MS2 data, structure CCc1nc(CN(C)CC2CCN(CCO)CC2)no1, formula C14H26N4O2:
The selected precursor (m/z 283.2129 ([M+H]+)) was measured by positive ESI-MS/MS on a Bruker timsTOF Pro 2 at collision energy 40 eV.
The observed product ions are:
less abundant [5–30 %]: 140.1076 [C8H14NO+] 98.0972 [C6H12N+]. abundant [> 30 %]: 142.1233 [C8H16NO+].
